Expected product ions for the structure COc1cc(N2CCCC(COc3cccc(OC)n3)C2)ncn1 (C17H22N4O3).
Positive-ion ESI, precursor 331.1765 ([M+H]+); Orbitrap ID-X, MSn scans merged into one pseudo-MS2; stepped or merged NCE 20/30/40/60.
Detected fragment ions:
331.1763:23[C17H23N4O3+] 206.1287:100[C11H16N3O+] 152.0816:62[C7H10N3O+] 138.0660:10[C6H8N3O+] 111.0551:15[C5H7N2O+] 81.0697:3[C6H9+] 44.0495:4[C2H6N+] 42.0339:5[C2H4N+]
